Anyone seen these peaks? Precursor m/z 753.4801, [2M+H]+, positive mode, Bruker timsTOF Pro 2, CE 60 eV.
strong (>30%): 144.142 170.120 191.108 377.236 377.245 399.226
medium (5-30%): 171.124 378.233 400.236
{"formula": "C21H32N2O4", "smiles": "CC(C)COC1CCN(C(=O)NCC(C)(C)c2ccc3c(c2)OCCO3)C1"}
